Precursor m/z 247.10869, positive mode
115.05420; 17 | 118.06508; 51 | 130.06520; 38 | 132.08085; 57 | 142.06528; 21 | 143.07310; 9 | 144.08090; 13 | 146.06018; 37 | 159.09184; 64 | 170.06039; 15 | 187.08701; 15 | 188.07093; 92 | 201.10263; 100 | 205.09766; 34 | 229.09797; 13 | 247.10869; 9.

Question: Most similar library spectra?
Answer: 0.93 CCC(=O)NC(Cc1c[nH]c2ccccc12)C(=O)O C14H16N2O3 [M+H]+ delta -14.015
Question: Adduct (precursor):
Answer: [M+H]+
Question: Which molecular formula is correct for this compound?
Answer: C13H14N2O3
Question: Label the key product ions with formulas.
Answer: 201.10263 C12H13N2O+; 188.07093 C11H10NO2+; 159.09184 C10H11N2+; 132.08085 C9H10N+; 118.06508 C8H8N+
Question: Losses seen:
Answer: CH2O2 (formic acid (or H2O + CO)) to 201.10263
Question: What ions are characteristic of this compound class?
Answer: 159.09184 = tryptophan immonium; 130.06520 = indolylmethyl (quinolinium)
Question: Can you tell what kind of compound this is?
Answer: Carboxylic acids and derivatives / Amino acids, peptides, and analogues
Question: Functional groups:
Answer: carboxylic acid; amide; benzene ring; indole
Question: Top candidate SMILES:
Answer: CC(=O)NC(Cc1c[nH]c2ccccc12)C(=O)O
Question: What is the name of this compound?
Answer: N-Acetyl-L-tryptophan
Question: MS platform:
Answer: Orbitrap ID-X
Question: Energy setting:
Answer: NCE 15/20/60 merged
